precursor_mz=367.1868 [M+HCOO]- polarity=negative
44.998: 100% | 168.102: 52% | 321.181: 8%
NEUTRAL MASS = 322.1893
CANDIDATE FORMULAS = C12H27ClN6O2 (+0.6 ppm), C11H27N6O3P (+1.2 ppm), C15H28F2N2OS (-1.4 ppm), C17H26N2O4 (-2.0 ppm); 10 CHNOPSFCl formulas within 5 ppm
FORMULA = C17H26N2O4
PRECURSOR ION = C18H27N2O6-
FRAGMENTS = 321.181 C17H25N2O4-
NEUTRAL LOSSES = CH2O2 (formic acid from the adduct) to 321.181
SMILES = COc1ccc(NC(=O)NCC(O)C2CCCCC2)c(OC)c1
INSTRUMENT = Orbitrap ID-X
COLLISION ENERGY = NCE 20%
